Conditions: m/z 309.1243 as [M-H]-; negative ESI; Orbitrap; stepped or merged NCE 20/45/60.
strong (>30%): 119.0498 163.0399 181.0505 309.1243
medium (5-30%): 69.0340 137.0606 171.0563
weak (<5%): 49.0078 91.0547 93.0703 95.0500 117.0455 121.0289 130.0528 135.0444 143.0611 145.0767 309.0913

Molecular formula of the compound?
C18H18N2O3
Determine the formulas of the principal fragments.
171.0563 C10H7N2O-, 163.0399 C9H7O3-, 143.0611 C9H7N2-, 137.0606 C8H9O2-, 119.0498 C8H7O-
Class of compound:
Organic oxygen compounds / Organooxygen compounds
Suggested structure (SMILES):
c1cccc2c1nc(CC(=O)c1cc(CC)c(O)cc1O)n2C
